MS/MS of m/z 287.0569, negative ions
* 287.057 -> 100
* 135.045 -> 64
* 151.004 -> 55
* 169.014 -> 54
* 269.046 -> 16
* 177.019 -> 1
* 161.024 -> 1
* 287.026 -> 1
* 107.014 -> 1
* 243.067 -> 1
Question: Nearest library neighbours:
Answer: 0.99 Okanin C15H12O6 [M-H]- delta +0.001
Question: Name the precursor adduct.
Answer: [M-H]-
Question: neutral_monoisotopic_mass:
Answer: 288.0634
Question: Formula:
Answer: C15H12O6
Question: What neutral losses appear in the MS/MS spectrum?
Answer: H2O (water) to 269.046
Question: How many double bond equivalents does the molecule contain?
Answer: 10
Question: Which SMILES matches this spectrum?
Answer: O=C1CC(c2ccc(O)c(O)c2)Oc2c1ccc(O)c2O
Question: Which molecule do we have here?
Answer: Isookanin
Question: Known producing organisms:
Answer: Acacia papyrocarpa, Acacia melanoxylon, among others
Question: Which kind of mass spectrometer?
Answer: Orbitrap ID-X
Question: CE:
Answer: NCE 20
